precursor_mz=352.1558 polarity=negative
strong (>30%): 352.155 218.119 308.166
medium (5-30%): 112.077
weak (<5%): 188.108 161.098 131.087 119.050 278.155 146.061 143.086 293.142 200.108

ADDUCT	[M-H]-
CANDIDATE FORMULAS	C12H25FN5O4P (+0.7 ppm), C21H23NO4 (+1.0 ppm), C22H24FNS (+4.9 ppm), C13H28ClN5O2S (-6.1 ppm), C13H24FN3O7 (+9.2 ppm); 49 CHNOPSFCl formulas within 10 ppm
FORMULA	C21H23NO4
FRAGMENTS	308.166 C20H22NO2-, 278.155 C19H20NO-, 218.119 C13H16NO2-, 188.108 C12H14NO-, 161.098 C11H13O-, 131.087 C10H11-, 119.050 C8H7O-, 112.077 C6H10NO-
SMILES	CN(Cc1ccc(C(=O)O)cc1)C(=O)C1CCCOC1c1ccccc1
INSTRUMENT	Bruker timsTOF Pro 2
COLLISION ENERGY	20/40/60 eV combined
CCS	194.7
